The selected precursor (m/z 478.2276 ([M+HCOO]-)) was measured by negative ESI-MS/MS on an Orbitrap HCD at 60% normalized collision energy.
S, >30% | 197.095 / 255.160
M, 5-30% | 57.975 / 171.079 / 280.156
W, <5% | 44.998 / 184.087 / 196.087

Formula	C25H31N5S
Groups	tertiary amine, aniline nitrogen, benzene ring, pyridine, piperazine
Smiles	Cc1cccc(CCNC(=S)Nc2ccc3nc(N4CCN(C)CC4)cc(C)c3c2)c1
Name	3-[4-METHYL-2-(4-METHYLPIPERAZIN-1-YL)QUINOLIN-6-YL]-1-[2-(3-METHYLPHENYL)ETHYL]THIOUREA
